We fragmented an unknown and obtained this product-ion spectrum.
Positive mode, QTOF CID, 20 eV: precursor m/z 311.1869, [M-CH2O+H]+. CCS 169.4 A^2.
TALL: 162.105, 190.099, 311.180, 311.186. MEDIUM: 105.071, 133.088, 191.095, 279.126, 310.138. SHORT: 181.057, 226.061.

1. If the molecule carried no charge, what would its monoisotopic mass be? 340.1899
2. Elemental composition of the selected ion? C18H23N4O+
3. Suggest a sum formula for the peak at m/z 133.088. C9H11N+
4. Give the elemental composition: C19H24N4O2
5. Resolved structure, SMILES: O=C(N)c1cc(C2CCCN(C(=O)CCc3ccc(C)cc3)C2)n[nH]1
